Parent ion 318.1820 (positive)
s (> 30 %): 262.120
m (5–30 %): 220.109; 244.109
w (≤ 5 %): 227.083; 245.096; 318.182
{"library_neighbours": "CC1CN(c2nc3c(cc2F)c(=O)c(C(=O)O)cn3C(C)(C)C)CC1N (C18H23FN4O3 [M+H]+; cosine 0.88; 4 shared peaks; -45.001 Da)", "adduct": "[M+H]+", "neutral_mass": "317.1739", "candidate_formulas": "C14H24FN3O4 (-1.1 ppm), C17H23N3O3 (+2.5 ppm), C11H24N7O2P (+5.7 ppm), C12H21F2N7O (-9.0 ppm); 22 CHNOPSFCl formulas within 10 ppm", "formula": "C17H23N3O3", "fragments": "262.120 C13H16N3O3+, 244.109 C13H14N3O2+, 220.109 C11H14N3O2+", "groups": "amide, lactam, pyridine, pyrrolidine", "name": "9-[2-(butan-2-yloxy)pyridine-4-carbonyl]-3,9-diazabicyclo[4.2.1]nonan-4-one", "smiles": "CCC(C)Oc1cc(C(=O)N2C3CCC2CC(=O)NC3)ccn1", "instrument": "Bruker timsTOF Pro 2", "collision_energy": "20 eV", "ccs": "175.8"}
